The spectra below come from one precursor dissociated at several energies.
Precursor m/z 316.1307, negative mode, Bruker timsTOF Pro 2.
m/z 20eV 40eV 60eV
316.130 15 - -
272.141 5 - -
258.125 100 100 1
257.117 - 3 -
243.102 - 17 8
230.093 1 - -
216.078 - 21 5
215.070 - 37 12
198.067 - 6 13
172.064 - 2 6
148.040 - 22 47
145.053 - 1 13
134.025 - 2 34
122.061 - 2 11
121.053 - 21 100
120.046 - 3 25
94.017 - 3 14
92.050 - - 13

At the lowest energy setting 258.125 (C14H16N3O2-) is the base peak; at the highest, 121.053 (C7H7NO-) is.
Precursor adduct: [M-H]-
Which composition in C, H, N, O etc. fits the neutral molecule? C16H19N3O4
Enter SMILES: Cc1cc(OCC(=O)O)ccc1NC(=O)c1ccn(C(C)C)n1
Identify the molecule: 2-{3-methyl-4-[1-(propan-2-yl)-1H-pyrazole-3-amido]phenoxy}acetic acid
